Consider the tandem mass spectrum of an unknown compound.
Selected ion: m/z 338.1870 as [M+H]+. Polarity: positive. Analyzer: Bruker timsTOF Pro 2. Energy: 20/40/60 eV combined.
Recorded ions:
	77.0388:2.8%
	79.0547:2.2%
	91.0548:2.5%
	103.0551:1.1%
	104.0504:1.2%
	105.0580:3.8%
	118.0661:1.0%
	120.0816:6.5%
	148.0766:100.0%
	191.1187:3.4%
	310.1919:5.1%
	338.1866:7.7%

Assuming [M+H]+, subtracting the adduct gives 338.1870 - 1.0073 = 337.1797 Da for the neutral.
Candidates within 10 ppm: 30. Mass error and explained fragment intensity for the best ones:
C17H24FN3O3 -1.3 ppm, 100%
C20H23N3O2 +2.1 ppm, 100%
C13H20FN9O +6.6 ppm, 100%
Result: C20H23N3O2 (+2.1 ppm, RDBE 11). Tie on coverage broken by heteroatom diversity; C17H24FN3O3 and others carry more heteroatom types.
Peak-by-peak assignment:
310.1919 C19H24N3O+, loss of carbon monoxide (CO)
191.1187 C11H15N2O+, loss of C9H9NO
148.0766 C9H10NO+, loss of C11H14N2O
120.0816 C8H10N+, loss of C12H14N2O2
105.0580 C7H7N+, loss of C13H17N2O2
The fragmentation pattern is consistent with Cc1ccccc1C1C(=O)NCCN1C(=O)c1ccc(N(C)C)cc1, formula C20H23N3O2.
